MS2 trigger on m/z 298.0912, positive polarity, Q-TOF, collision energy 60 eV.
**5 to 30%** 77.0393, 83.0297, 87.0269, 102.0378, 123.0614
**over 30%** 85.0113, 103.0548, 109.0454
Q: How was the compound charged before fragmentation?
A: [M+H]+
Q: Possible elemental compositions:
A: C14H16FNO3S (+1.5 ppm), C14H14ClF2N3 (-1.7 ppm), C10H15N7S2 (+3.0 ppm), C15H9F2N5 (+4.4 ppm), C10H15F3N3O2P (-5.0 ppm); 38 CHNOPSFCl formulas within 10 ppm
Q: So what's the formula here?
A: C14H16FNO3S
Q: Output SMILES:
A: O=C(CCc1ccc(F)cc1)NC1(C(=O)O)CCSC1
Q: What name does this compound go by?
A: 3-[3-(4-fluorophenyl)propanamido]thiolane-3-carboxylic acid
